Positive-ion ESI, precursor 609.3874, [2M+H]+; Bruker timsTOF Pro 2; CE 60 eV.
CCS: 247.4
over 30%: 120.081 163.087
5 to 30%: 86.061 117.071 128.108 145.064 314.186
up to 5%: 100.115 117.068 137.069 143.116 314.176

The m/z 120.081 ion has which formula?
C8H10N+
Determine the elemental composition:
C16H24N4O2
Total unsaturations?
7
Functional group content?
urea, benzene ring
Proposed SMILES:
CC(NC(=O)NC1CCCCC1)c1ccc(NC(N)=O)cc1
Common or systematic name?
1-{1-[4-(carbamoylamino)phenyl]ethyl}-3-cyclohexylurea
